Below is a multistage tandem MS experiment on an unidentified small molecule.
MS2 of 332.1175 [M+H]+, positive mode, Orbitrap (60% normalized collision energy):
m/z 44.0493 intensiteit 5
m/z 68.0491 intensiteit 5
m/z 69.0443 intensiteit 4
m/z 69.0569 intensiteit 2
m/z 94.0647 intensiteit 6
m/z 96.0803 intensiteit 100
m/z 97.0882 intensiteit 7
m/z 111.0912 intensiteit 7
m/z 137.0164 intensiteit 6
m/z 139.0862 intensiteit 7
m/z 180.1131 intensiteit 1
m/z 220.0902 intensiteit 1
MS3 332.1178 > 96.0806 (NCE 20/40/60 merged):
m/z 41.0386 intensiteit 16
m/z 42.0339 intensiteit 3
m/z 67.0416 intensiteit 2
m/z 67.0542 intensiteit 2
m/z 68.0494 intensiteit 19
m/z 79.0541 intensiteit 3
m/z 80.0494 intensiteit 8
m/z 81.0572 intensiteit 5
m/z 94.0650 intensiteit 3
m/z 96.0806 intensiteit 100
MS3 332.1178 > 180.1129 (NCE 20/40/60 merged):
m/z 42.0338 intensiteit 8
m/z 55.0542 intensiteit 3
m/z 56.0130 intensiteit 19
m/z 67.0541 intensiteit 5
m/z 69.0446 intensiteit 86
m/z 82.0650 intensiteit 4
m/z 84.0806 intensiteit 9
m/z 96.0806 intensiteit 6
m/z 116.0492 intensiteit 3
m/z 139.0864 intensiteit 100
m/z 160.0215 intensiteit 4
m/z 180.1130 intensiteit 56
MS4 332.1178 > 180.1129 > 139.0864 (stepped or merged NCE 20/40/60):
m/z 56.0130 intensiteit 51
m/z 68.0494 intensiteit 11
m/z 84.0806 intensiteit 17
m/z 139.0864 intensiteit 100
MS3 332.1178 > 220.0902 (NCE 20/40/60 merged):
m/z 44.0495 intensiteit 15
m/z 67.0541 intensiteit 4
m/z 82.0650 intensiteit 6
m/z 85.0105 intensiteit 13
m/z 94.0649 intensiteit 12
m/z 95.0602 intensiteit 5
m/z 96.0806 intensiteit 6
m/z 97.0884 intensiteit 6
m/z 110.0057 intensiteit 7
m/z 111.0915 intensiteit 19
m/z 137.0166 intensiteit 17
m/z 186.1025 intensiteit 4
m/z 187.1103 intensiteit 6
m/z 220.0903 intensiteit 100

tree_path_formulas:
C15H18N5O2S+ -(C9H8N4O2S)-> C6H10N+
C15H18N5O2S+ -(C6H4N2OS)-> C9H14N3O+ -(C2H3N)-> C7H11N2O+
C15H18N5O2S+ -(C4H4N2O2)-> C11H14N3S+
Formula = C15H17N5O2S
Smiles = Cc1noc(C2CCCCN2Cc2nc(-c3cccs3)no2)n1
Name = 2-(3-METHYL-1,2,4-OXADIAZOL-5-YL)-1-{[3-(THIOPHEN-2-YL)-1,2,4-OXADIAZOL-5-YL]METHYL}PIPERIDINE
